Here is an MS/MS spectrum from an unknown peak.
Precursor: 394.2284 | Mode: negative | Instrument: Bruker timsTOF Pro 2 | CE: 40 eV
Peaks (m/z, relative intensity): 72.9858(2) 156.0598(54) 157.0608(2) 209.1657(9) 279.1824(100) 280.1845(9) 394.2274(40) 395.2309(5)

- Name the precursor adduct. [M-H]-
- Formula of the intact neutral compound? C19H33N5O2S
- Which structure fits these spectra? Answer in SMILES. CC(C)(C)C(=O)NCC1CCCN(CC(=O)Nc2nnc(C(C)(C)C)s2)C1
- Name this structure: N-[(1-{[(5-tert-butyl-1,3,4-thiadiazol-2-yl)carbamoyl]methyl}piperidin-3-yl)methyl]-2,2-dimethylpropanamide
